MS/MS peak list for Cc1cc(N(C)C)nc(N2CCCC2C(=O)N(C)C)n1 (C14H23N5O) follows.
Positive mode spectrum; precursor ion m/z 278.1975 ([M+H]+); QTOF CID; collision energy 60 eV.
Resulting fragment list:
# Abundant [> 30 %]
107.061 136.087 205.145 95.061 109.076 190.121 96.057
# Less abundant [5–30 %]
119.060 175.098 80.050 189.115 78.034 92.049 82.065 81.057 121.064 203.129 120.058 94.065 93.045
Collision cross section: 164.0
